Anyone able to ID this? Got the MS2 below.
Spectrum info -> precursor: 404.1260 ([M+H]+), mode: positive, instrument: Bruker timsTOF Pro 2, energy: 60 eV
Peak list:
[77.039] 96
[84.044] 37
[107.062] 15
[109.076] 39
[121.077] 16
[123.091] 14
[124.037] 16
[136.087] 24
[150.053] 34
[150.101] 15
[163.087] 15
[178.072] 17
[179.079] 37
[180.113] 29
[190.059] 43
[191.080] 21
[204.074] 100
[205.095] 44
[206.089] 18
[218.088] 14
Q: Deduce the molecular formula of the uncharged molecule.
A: C17H20F3N3O3S
Q: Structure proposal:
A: S(=O)(=O)(c1ccccc1)N1CCOCC1c1c(C)nn(CC(F)(F)F)c1C
